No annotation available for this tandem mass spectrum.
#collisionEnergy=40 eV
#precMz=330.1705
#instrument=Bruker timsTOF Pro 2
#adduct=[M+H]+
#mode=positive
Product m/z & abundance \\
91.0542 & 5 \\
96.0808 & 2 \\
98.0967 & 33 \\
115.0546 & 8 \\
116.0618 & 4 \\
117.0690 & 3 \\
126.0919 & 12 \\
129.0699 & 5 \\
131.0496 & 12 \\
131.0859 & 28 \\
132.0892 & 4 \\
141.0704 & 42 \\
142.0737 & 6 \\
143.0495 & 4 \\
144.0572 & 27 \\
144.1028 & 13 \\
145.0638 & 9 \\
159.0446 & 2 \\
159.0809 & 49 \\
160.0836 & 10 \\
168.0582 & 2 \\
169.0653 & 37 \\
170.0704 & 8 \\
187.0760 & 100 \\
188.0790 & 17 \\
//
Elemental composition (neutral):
C19H23NO4
Please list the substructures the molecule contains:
carboxylic acid, amide, benzene ring, pyrrolidine
Please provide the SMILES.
CC1CN(C(=O)C2CC23CCOc2ccccc23)CC1(C)C(=O)O
